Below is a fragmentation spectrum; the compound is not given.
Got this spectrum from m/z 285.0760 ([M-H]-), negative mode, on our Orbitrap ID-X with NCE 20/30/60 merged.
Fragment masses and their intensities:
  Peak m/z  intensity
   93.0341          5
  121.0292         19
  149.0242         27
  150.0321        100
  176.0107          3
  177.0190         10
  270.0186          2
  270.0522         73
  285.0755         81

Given [M-H]-, one obtains M = 285.0760 + 1.0073 = 286.0833 Da.
Exam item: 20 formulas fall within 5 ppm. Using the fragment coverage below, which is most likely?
C11H15ClN4O3 0.0 ppm, 99%
C10H15N4O4P +0.6 ppm, 99%
C14H16F2O2S -2.2 ppm, 99%
C16H14O5 -3.0 ppm, 99%
Fragment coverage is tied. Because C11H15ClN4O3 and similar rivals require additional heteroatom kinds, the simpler C16H14O5 is chosen (-3.0 ppm; RDBE 10).
Identify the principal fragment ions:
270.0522 C15H10O5-, loss of a methyl radical (CH3)
177.0190 C9H5O4-, loss of C7H8O
150.0321 C8H6O3-, loss of C8H7O2
149.0242 C8H5O3-, loss of C8H8O2
121.0292 C7H5O2-, loss of C9H8O3
93.0341 C6H5O-, loss of C10H8O4
Assign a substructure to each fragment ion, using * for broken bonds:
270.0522 *Oc1c(C=CC(=O)c2ccc(O)cc2)ccc(O)c1O
177.0190 *Oc1c(C=CC(*)=O)ccc(O)c1O
150.0321 *C=Cc1ccc(O)c(O)c1O*
149.0242 *C=Cc1ccc(O)c(O)c1O*
Structural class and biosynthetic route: Shikimates and Phenylpropanoids > Flavonoids > Chalcones
Occurs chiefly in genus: Glycyrrhiza
The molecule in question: Licochalcone B (C16H14O5), SMILES c1(O)c(O)ccc(C=CC(=O)c2ccc(O)cc2)c1OC.
